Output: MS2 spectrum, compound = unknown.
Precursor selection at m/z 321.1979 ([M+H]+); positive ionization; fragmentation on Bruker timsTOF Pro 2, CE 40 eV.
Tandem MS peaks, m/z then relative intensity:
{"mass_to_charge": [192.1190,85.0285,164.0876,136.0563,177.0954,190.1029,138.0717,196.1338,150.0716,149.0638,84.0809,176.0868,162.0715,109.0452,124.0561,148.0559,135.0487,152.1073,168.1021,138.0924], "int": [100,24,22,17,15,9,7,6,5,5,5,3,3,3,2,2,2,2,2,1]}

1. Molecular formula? C18H25FN2O2
2. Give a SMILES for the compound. CCOC1CC1C(=O)NC1CCCN(c2ccc(F)cc2C)C1
